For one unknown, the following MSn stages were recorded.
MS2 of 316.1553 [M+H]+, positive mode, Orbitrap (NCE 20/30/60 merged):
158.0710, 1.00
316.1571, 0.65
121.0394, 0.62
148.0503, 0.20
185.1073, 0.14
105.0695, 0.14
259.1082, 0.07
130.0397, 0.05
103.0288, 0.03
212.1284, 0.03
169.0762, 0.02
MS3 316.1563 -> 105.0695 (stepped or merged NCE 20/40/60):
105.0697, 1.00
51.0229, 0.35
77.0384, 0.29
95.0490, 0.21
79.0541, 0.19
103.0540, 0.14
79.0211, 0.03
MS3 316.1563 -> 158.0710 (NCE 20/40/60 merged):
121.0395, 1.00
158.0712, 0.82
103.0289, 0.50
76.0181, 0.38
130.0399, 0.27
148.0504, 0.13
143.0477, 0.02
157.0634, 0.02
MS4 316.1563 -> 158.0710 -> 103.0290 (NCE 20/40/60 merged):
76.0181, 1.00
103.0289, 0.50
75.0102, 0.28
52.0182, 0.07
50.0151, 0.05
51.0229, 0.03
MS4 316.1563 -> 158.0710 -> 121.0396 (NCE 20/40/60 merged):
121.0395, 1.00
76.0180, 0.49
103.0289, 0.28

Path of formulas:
C19H18N5+ -(C10H10N2)-> C9H8N3+ -(C3H5N)-> C6H3N2+
formula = C19H17N5
smiles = N#Cc1ccnc(N2CC(n3c(C4CC4)nc4ccccc43)C2)c1
